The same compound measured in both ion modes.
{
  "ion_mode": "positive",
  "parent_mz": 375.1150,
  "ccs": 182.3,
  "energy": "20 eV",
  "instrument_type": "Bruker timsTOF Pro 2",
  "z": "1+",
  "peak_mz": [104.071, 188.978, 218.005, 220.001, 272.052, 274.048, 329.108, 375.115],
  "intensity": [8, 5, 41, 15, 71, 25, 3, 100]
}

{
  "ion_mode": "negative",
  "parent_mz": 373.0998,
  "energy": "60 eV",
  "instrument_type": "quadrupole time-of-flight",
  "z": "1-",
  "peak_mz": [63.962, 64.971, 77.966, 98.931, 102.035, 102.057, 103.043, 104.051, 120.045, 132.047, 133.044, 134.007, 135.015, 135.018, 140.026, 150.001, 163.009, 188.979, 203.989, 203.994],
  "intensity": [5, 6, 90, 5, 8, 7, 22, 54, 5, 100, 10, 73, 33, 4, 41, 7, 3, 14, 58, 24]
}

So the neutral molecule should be 374.1077 from 375.1150 as [M+H]+, 374.1071 from 373.0998 as [M-H]-.
What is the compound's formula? C16H23ClN2O4S
Assign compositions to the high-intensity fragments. from the [M-H]- precursor, 203.989 C7H7ClNO2S-, 188.979 C7H6ClO2S-, 135.015 C7H5NS-, 134.007 C7H4NS-, 77.966 NO2S-
Enter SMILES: C1CC(N(CC)CC(=O)O)CCN1S(=O)(=O)c1cccc(C)c1Cl
